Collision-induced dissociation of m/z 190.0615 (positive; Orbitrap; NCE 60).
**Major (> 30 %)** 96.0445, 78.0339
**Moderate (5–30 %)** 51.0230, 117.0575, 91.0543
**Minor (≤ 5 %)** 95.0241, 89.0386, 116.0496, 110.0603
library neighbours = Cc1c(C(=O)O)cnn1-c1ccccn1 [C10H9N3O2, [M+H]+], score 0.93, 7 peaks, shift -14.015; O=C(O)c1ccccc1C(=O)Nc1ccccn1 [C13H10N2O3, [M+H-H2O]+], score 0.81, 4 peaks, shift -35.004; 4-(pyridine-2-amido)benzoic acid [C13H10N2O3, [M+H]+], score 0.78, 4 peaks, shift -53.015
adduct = [M+H]+
neutral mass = 189.0538
candidate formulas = C9H7N3O2 (+2.1 ppm), C4H10F3N3S (-2.8 ppm), C6H8FN3O3 (-3.9 ppm)
formula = C9H7N3O2
precursor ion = C9H8N3O2+
smiles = O=C(O)c1cnn(-c2ccccn2)c1
